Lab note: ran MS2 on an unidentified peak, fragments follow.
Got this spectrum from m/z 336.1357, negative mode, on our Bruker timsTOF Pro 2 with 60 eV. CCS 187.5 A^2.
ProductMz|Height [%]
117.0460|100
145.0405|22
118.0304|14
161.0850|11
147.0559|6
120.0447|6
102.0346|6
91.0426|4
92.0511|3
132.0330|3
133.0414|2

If [M-H]- is correct, the neutral compound is 336.1357 + 1.0073 = 337.1430 Da.
Candidates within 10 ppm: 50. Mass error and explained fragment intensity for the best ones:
C19H19N3O3 +1.0 ppm, 100%
C12H19N9OS -1.0 ppm, 100%
C16H20FN3O4 -2.4 ppm, 100%
Coverage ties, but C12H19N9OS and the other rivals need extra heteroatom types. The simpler C19H19N3O3 is right (+1.0 ppm; RDBE 12).
Peak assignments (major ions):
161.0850 C10H11NO-, loss of C9H7N2O2
147.0559 C8H7N2O-, loss of C11H11NO2
145.0405 C8H5N2O-, loss of C11H13NO2
120.0447 C7H6NO-, loss of C12H12N2O2
118.0304 C7H4NO-, loss of C12H14N2O2
117.0460 C7H5N2-, loss of C12H13NO3
102.0346 C7H4N-, loss of C12H14N2O3
92.0511 C6H6N-, loss of C13H12N2O3
91.0426 C6H5N-, loss of C13H13N2O3
Bond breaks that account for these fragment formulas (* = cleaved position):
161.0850 *c1ccc(NC(=O)CCC)cc1
147.0559 *N1CC(=O)Nc2ccccc21
145.0405 *N1CC(=O)Nc2ccccc21
Top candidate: N-[4-(3-oxo-1,2,3,4-tetrahydroquinoxaline-1-carbonyl)phenyl]butanamide, C19H19N3O3, SMILES CCCC(=O)Nc1ccc(C(=O)N2CC(=O)Nc3ccccc32)cc1
